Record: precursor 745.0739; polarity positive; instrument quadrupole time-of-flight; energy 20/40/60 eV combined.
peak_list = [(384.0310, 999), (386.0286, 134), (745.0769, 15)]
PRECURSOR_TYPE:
[2M+Na]+
Based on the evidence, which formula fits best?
C15H14F3NO2S2
Elemental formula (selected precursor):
C30H28F6N2NaO4S4+
Fragment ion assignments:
384.0310 C15H14F3NNaO2S2+
